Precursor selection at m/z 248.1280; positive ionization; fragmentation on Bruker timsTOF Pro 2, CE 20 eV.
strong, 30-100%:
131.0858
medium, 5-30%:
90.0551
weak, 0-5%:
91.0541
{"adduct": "[M+H]+", "neutral_mass": "247.1208", "formula": "C14H17NO3", "fragments": "131.0858 C10H11+, 90.0551 C3H8NO2+", "smiles": "COC(=O)CNC(=O)C1CCCc2ccccc21"}
